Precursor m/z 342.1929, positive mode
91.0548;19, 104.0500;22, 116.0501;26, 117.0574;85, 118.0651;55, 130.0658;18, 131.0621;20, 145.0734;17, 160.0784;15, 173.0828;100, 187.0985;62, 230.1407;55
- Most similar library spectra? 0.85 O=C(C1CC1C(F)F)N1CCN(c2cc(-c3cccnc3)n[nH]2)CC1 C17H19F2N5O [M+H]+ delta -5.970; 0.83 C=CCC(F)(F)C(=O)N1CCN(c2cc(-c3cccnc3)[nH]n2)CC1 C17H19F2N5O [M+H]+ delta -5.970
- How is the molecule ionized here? [M+H]+
- What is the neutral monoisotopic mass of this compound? 341.1852
- Suggest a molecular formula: C18H23N5O2
- Interpreted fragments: 230.1407 C12H16N5+, 187.0985 C10H11N4+, 173.0828 C9H9N4+, 160.0784 C10H10NO+, 118.0651 C8H8N+, 117.0574 C8H7N+, 104.0500 C7H6N+
- Groups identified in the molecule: amide, alcohol, pyridine, piperazine, pyrazole
- Give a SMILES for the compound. O=C(C(O)C1CCC1)N1CCN(c2cc(-c3cccnc3)n[nH]2)CC1
- Substance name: 2-cyclobutyl-2-hydroxy-1-{4-[3-(pyridin-3-yl)-1H-pyrazol-5-yl]piperazin-1-yl}ethan-1-one
- MS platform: Bruker timsTOF Pro 2
- Collision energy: 60 eV
- Collision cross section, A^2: 193.6
